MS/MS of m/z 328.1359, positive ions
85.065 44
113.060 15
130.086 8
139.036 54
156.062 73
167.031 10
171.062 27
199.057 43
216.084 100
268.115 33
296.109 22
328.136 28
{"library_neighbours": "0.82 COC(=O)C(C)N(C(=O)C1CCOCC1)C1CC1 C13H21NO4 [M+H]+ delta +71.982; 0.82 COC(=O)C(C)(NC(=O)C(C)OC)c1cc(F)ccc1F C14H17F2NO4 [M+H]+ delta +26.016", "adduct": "[M+H]+", "candidate_formulas": "C16H19F2NO4 (+1.3 ppm), C17H15F2N5 (-2.8 ppm), C11H19F6NO3 (+5.2 ppm), C7H18F5N7S (+6.6 ppm); 46 CHNOPSFCl formulas within 10 ppm", "formula": "C16H19F2NO4", "fragments": "296.109 C15H16F2NO3+, 268.115 C14H16F2NO2+, 216.084 C10H12F2NO2+, 199.057 C10H9F2O2+, 171.062 C9H9F2O+, 156.062 C8H8F2N+, 139.036 C8H5F2+, 85.065 C5H9O+", "smiles": "COC(=O)C(C)(NC(=O)C1CCOCC1)c1cc(F)ccc1F", "name": "methyl 2-(2,5-difluorophenyl)-2-[(oxan-4-yl)formamido]propanoate", "instrument": "Bruker timsTOF Pro 2", "collision_energy": "20/40/60 eV combined", "ccs": "170.3"}
